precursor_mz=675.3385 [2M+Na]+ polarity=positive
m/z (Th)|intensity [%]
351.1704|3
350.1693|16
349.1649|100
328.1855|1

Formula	C18H22N4O2
Instrument	Bruker timsTOF Pro 2
Collision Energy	20 eV
Ccs	257.6
